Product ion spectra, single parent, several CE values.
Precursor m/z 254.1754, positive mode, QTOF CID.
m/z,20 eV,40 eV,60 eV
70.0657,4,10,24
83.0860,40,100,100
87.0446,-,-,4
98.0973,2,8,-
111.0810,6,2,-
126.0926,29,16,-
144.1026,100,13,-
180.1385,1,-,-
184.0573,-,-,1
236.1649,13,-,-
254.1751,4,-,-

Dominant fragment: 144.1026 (C7H14NO2+) at low energy, 83.0860 (C6H11+) at high energy.
Q: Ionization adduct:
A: [M+H]+
Q: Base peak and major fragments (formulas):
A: 236.1649 C14H22NO2+, 144.1026 C7H14NO2+, 126.0926 C7H12NO+, 83.0860 C6H11+, 70.0657 C4H8N+
Q: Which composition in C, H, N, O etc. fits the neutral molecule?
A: C14H23NO3
Q: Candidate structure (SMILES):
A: C1CCC(C(=O)N(CC(C)C(=O)O)C2CC2)CC1
